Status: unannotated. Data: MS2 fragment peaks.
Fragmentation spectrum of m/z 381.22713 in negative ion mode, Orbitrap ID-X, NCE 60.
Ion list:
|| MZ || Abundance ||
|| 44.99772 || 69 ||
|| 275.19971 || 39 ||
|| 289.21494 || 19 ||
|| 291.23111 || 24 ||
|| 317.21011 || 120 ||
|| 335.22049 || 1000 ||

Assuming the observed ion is [M+HCOO]-, M is 381.22713 - 44.9982 = 336.2289 Da.
At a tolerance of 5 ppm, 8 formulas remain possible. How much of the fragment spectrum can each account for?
C14H33N4O3P -0.3 ppm, 12%
C21H33FS +0.7 ppm, 12%
C15H33ClN4O2 -0.8 ppm, 91%
C18H34F2OS -2.7 ppm, 94%
C20H32O4 -3.4 ppm, 100%
The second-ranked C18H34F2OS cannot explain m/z 275.19971, whereas C20H32O4 assigns it as C18H27O2-.
Assigned: C20H32O4; ppm error -3.4; rings + double bonds 5.
Main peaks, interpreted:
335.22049 C20H31O4-, loss of formic acid from the adduct (CH2O2)
317.21011 C20H29O3-, loss of CH4O3
275.19971 C18H27O2-, loss of C3H6O4
44.99772 CHO2-, loss of C20H32O4
Structural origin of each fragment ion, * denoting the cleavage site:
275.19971 *C(C)CCC1C(=C)CCC2C(C)(C(=O)O)CCCC12C
Our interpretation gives Dihydroagathic acid (C20H32O4): C=C1CCC2C(C)(C(=O)O)CCCC2(C)C1CCC(C)CC(=O)O
